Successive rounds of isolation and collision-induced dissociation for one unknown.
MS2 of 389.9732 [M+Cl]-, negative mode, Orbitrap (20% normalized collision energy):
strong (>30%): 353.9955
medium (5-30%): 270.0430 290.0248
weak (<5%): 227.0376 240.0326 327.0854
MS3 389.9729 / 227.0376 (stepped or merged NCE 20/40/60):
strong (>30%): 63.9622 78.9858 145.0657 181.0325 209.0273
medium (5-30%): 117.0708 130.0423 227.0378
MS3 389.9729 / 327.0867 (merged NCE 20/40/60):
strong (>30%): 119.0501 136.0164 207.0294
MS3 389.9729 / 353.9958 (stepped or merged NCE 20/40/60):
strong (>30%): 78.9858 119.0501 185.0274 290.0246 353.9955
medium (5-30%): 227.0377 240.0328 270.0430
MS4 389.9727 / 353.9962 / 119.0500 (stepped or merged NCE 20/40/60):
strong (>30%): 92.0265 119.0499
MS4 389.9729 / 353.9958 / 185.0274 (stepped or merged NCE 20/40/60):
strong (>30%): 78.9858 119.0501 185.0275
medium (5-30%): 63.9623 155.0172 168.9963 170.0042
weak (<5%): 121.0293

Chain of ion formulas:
C12H15Cl3NO5S-, minus C2H4Cl3NO gives C10H11O4S-
C12H15Cl3NO5S-, minus ClH gives C12H14Cl2NO5S-, minus C4H7Cl2NO4S gives C8H7O-
C12H15Cl3NO5S-, minus ClH gives C12H14Cl2NO5S-, minus C4H5Cl2NO2 gives C8H9O3S-
Deduce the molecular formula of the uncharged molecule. C12H15Cl2NO5S
What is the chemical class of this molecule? Benzenesulfonyl compounds
Name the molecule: thiamphenicol
Structure, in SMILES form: O=S(C)(=O)c1ccc(C(O)C(CO)NC(=O)C(Cl)Cl)cc1
